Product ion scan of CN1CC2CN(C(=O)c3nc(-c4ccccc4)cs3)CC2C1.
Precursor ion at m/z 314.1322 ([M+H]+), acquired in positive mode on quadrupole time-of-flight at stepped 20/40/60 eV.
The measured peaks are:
**dominant [> 30 %]** 314.133 [C17H20N3OS+]
**intermediate [5–30 %]** 82.066 [C5H8N+] 94.066 [C6H8N+] 116.050 125.108 [C7H13N2+] 133.011 134.018 135.027 153.103 [C8H13N2O+] 160.022 [C9H6NS+] 162.038 [C9H8NS+] 174.038 188.017 [C10H6NOS+] 190.033 [C10H8NOS+]
**minor [≤ 5 %]** 89.039 91.055 [C7H7+] 96.081 [C6H10N+] 159.014 [C9H5NS+]
